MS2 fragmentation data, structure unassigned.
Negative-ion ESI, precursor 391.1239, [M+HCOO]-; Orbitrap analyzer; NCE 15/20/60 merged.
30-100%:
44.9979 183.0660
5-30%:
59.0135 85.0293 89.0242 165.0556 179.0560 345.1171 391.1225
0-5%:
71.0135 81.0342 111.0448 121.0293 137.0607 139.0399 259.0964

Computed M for [M+HCOO]-: 391.1239 - 44.9982 = 346.1257
At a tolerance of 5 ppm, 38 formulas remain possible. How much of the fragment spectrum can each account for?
C14H17F3N4O3 +1.2 ppm, 100%
C12H14N10O3 +1.9 ppm, 100%
C15H22O9 -2.0 ppm, 99%
Tie-break: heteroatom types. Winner C15H22O9 (-2.0 ppm, RDBE 5); runner-up C12H14N10O3 needs more element kinds.
Formulas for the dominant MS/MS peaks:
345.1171 C15H21O9-, loss of formic acid from the adduct (CH2O2)
183.0660 C9H11O4-, loss of C7H12O7
179.0560 C6H11O6-, loss of C10H12O5
165.0556 C9H9O3-, loss of C7H14O8
85.0293 C4H5O2-, loss of C12H18O9
59.0135 C2H3O2-, loss of C14H20O9; acetate or sugar cross-ring ion
44.9979 CHO2-, loss of C15H22O9
Substructures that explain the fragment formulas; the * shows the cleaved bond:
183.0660 *OC1OC=CC2C(O)C=C(CO)C12
179.0560 *OC1OC(CO)C(O)C(O)C1O
165.0556 *C1OC=CC2C(O)C=C(CO)C12
85.0293 *C(=CC(*)O)CO
What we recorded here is Aucubin, with formula C15H22O9 and SMILES OCC1=CC(O)C2C=COC(OC3OC(CO)C(O)C(O)C3O)C12.
Classification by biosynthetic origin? Terpenoids > Monoterpenoids > Iridoids monoterpenoids
